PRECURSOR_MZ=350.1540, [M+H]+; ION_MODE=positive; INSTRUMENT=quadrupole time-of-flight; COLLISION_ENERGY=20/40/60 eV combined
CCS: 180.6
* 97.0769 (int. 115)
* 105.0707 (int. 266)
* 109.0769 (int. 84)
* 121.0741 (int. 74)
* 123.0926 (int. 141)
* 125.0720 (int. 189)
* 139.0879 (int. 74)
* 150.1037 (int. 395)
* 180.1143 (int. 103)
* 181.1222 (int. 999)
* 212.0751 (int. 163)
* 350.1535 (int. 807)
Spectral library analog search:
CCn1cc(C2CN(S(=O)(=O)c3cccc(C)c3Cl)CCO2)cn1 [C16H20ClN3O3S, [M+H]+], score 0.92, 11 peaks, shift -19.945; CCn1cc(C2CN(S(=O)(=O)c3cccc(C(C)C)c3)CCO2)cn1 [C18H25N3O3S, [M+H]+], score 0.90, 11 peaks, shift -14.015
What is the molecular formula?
C17H23N3O3S
Main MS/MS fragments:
212.0751 C10H14NO2S+; 150.1037 C8H12N3+; 125.0720 C6H9N2O+; 123.0926 C7H11N2+; 105.0707 C8H9+
Q: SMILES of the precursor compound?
CCc1ccccc1S(=O)(=O)N1CCOC(c2cnn(CC)c2)C1
